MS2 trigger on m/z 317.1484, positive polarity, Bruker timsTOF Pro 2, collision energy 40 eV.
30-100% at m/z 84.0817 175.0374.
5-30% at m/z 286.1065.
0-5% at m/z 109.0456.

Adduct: [M+H]+
Neutral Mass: 316.1399
Precursor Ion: C15H20F3N2O2+
Fragments: 286.1065 C14H15F3NO2+; 175.0374 C8H6F3O+; 84.0817 C5H10N+
Diagnostic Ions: 84.0817 = tetrahydropyridinium (piperidine type)
Formula: C15H19F3N2O2
Smiles: CNC1CCCN(C(=O)Cc2ccc(OC(F)(F)F)cc2)C1
Name: 1-[3-(methylamino)piperidin-1-yl]-2-[4-(trifluoromethoxy)phenyl]ethan-1-one
